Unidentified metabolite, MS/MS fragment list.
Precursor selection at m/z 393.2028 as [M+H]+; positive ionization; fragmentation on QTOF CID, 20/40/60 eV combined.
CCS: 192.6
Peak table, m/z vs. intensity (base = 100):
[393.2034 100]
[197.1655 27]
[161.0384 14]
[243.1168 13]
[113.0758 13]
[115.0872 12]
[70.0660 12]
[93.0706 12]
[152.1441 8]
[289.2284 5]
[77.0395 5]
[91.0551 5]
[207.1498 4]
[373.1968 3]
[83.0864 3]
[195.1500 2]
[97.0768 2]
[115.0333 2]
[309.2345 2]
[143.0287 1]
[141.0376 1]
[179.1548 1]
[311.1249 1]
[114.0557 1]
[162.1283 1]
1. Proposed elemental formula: C18H30F2N2O3S
2. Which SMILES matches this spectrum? O=C1C(NS(=O)(=O)CC2CCCCC2(F)F)CCCN1C1CCCCC1
